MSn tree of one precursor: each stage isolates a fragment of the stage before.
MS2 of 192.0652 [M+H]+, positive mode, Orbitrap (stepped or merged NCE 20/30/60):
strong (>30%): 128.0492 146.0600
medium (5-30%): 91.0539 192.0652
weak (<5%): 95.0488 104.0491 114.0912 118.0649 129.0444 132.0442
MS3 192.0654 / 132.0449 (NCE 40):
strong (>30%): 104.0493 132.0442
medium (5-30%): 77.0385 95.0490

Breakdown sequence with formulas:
C10H10NO3+, minus C2H4O2 gives C8H6NO+
{"formula": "C10H9NO3", "class": "Organoheterocyclic compounds / Quinolines and derivatives", "smiles": "c1cccc2c1C(C(=O)O)CC(=O)N2"}
